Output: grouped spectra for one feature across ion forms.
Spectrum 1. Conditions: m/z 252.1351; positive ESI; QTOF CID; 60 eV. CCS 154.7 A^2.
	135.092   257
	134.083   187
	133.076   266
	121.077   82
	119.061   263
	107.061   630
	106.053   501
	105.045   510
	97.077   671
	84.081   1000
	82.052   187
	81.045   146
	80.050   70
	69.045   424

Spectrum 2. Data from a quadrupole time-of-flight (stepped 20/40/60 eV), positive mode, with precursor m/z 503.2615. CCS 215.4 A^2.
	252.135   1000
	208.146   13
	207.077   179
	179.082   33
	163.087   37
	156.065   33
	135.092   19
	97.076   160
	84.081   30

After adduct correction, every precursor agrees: 251.1278 from 252.1351 as [M+H]+; 251.1271 from 503.2615 as [2M+H]+.
So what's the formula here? C12H17N3O3
Give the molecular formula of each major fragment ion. from the [M+H]+ precursor, 107.061 C6H7N2+, 106.053 C6H6N2+, 105.045 C6H5N2+, 97.077 C5H9N2+, 84.081 C5H10N+
Annotation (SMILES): CCN1C(=O)CC(C(=O)O)C1c1nccn1CC
Identify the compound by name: rac-(2R,3R)-1-ethyl-2-(1-ethyl-1H-imidazol-2-yl)-5-oxopyrrolidine-3-carboxylic acid
